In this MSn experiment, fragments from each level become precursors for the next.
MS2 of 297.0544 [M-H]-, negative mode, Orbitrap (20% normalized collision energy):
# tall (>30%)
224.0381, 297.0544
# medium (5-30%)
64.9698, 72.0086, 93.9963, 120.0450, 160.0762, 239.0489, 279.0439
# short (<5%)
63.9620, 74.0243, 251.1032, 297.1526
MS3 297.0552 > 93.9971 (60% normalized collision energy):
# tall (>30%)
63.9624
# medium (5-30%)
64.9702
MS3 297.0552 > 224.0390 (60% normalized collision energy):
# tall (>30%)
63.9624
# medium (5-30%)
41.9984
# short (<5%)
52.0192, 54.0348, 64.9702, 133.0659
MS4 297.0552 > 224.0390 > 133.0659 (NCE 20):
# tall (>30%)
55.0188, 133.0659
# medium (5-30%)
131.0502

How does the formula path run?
C12H13N2O5S- -(C11H9NO3)-> CH4NO2S-
C12H13N2O5S- -(C2H3NO2)-> C10H10NO3S- -(CHNO2S)-> C9H9O-
formula	C12H14N2O5S
smiles	O=C(O)CNS(=O)(=O)C1CN(C(=O)c2ccccc2)C1
